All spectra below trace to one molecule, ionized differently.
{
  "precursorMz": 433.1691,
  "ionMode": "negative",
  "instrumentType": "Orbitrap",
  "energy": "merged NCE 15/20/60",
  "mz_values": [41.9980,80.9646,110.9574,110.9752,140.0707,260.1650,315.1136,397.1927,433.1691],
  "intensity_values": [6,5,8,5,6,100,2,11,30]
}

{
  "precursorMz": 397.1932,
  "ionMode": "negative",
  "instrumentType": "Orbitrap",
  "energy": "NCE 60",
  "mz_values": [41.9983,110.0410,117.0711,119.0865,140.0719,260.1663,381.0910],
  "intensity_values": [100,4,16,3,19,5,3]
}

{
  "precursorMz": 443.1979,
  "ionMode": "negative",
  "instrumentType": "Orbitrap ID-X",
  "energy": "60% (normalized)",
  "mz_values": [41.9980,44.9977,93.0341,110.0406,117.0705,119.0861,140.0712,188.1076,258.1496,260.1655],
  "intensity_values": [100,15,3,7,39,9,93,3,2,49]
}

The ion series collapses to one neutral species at 398.1997 from 433.1691 as [M+Cl]-, 398.2005 from 397.1932 as [M-H]-, 398.1997 from 443.1979 as [M+HCOO]-.
Determine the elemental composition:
C23H27FN2O3
Note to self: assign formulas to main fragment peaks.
from the [M+Cl]- precursor, 397.1927 C23H26FN2O3-; 260.1650 C16H22NO2-; 41.9980 CNO-
SMILES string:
CCC(C(=O)NC1CCCC(OC(=O)Nc2ccc(F)cc2)C1)c1ccccc1
